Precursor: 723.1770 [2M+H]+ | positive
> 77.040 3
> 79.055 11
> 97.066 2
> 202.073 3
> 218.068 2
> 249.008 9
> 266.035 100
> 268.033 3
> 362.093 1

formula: C15H15N5O4S
fragments: 202.073 C9H8N5O+; 79.055 C6H7+; 77.040 C6H5+
smiles: O=C(NC1C=CC(CO)C1)c1ccc2c(c1)S(=O)(=O)Nc1ncnn1-2
instrument: Bruker timsTOF Pro 2
collision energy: 60 eV
ccs: 252.7
